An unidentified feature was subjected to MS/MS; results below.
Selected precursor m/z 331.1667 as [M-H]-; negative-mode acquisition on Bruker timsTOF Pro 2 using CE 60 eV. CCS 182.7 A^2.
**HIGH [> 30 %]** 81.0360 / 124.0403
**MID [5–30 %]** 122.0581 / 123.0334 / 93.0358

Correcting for [M-H]-, the parent compound comes out at 331.1667 + 1.0073 = 332.1740 Da.
Mass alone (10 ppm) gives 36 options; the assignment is C18H24N2O4, error +1.1 ppm, RDBE 8.
Sub-formulas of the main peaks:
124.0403 C6H6NO2-, loss of C12H17NO2
123.0334 C6H5NO2-, loss of C12H18NO2
93.0358 C6H5O-, loss of C12H18N2O3
81.0360 C5H5O-, loss of C13H18N2O3
Everything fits Cc1occc1C(=O)NCC(C)(NC(=O)c1ccoc1C)C(C)C, a C18H24N2O4 molecule.
